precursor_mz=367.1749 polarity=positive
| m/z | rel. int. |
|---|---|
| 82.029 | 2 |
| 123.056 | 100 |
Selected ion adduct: [M+H]+. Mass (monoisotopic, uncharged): 366.1667. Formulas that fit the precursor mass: C18H21F3N4O (+2.4 ppm), C16H18N10O (+3.1 ppm), C12H23F5N4O3 (-3.8 ppm), C15H25F3N4OS (-6.8 ppm), C20H24F2O4 (+9.2 ppm); 68 CHNOPSFCl formulas within 10 ppm. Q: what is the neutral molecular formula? C18H21F3N4O. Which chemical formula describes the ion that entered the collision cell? C18H22F3N4O+. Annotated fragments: 123.056 C6H7N2O+. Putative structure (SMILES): O=C(c1cnn(C)c1C)N1CCN(Cc2ccc(C(F)(F)F)cc2)CC1. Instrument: Bruker timsTOF Pro 2. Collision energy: 60 eV. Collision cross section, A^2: 189.9.
